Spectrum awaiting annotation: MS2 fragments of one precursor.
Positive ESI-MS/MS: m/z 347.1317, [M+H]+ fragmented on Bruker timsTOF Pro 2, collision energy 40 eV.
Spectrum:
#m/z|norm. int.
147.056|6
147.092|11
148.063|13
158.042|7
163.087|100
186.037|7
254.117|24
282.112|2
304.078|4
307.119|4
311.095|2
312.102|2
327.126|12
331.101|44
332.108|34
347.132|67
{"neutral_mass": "346.1241", "precursor_ion": "C17H17F2N4O2+", "fragments": "332.108 C16H14F2N4O2+, 331.101 C16H13F2N4O2+, 327.126 C17H16FN4O2+", "neutral_losses": "CH3 (a methyl radical) to 332.108, FH (hydrogen fluoride) to 327.126", "formula": "C17H16F2N4O2", "rdbe": "11", "groups": "pyridine", "smiles": "CC(C)c1ccc(-c2noc(-c3ccnc(OCC(F)F)c3)n2)cn1"}
